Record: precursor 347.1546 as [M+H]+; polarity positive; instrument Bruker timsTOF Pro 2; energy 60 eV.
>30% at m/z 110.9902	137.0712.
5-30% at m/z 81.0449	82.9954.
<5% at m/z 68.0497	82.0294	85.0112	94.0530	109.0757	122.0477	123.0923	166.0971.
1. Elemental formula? C17H22N4O2S
2. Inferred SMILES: CCc1cc(C(=O)N2CCC(NC(=O)c3ccsc3)CC2)n(C)n1
